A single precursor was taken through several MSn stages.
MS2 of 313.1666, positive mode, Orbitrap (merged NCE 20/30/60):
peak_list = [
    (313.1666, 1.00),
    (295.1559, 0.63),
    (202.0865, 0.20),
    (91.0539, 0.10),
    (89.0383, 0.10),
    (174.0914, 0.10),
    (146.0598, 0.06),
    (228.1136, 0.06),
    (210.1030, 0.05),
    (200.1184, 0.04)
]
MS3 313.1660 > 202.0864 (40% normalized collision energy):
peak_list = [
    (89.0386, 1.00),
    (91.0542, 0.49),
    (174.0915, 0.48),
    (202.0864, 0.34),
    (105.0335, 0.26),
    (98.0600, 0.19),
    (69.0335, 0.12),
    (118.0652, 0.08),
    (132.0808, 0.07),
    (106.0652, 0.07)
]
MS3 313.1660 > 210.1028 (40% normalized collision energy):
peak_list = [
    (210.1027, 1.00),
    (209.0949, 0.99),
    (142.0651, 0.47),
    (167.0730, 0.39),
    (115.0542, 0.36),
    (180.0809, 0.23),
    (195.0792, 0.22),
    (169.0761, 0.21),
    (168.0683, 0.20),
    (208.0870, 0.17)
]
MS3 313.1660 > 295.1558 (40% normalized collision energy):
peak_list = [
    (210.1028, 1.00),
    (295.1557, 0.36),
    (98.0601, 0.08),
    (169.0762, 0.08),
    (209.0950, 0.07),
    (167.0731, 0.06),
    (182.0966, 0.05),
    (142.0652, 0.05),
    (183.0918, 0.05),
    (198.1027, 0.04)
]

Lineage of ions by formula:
C17H21N4O2+ -(C5H9N3)-> C12H12NO2+
C17H21N4O2+ -(C4H9NO2)-> C13H12N3+
C17H21N4O2+ -(H2O)-> C17H19N4O+
adduct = [M+H]+
formula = C17H20N4O2
smiles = c1cc(CN2CCCC2=O)ccc1C(=O)Nc1n[nH]c(C)c1C
